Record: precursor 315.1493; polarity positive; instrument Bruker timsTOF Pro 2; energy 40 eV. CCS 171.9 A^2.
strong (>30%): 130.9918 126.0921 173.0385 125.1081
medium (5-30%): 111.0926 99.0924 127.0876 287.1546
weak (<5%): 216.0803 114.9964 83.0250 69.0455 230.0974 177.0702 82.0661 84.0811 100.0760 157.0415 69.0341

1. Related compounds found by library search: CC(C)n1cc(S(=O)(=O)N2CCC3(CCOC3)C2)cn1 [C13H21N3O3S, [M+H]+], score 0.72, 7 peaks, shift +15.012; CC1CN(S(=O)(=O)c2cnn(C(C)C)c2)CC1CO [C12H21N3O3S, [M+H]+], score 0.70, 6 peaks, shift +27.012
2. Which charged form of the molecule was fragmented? [M+H]+
3. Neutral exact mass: 314.1413
4. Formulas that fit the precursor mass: C13H20ClFN6 (-0.6 ppm), C13H19F5N2O (+0.9 ppm), C13H22N4O3S (+2.4 ppm), C14H23N2O4P (+7.9 ppm), C10H26N4O3S2 (-8.3 ppm); 39 CHNOPSFCl formulas within 10 ppm
5. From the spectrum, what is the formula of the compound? C13H22N4O3S
6. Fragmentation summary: 173.0385 C6H9N2O2S+; 130.9918 C3H3N2O2S+; 126.0921 C7H12NO+
7. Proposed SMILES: CC(C)n1cc(S(=O)(=O)N2CCN(C)C(=O)C2(C)C)cn1
